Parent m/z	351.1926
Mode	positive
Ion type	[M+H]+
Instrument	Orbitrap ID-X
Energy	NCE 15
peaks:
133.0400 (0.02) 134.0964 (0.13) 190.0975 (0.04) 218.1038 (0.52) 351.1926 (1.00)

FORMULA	C19H22N6O
FRAGMENTS	218.1038 C10H12N5O+, 134.0964 C9H12N+
SMILES	CC(CNC(=O)c1cnc2c(c1)nnn2C)N1CCc2ccccc2C1
